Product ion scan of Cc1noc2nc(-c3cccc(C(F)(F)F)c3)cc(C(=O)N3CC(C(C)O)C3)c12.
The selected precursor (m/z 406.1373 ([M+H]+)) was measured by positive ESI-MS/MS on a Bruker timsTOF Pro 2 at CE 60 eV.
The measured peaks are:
STRONG: 200.031 220.038 222.053 249.064 250.048 307.070
MEDIUM: 106.029 172.038 202.047 208.037 243.037 277.061
